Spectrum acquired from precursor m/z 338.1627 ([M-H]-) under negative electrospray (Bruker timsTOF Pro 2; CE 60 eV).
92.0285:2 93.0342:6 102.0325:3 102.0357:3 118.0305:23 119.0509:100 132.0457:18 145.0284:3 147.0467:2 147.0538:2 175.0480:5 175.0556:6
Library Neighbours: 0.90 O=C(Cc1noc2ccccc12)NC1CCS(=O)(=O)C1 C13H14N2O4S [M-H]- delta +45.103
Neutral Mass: 339.1695
Formula: C18H21N5O2
Rdbe: 11
Smiles: CC(C)c1nnc2n1CC(NC(=O)Cc1noc3ccccc13)CC2
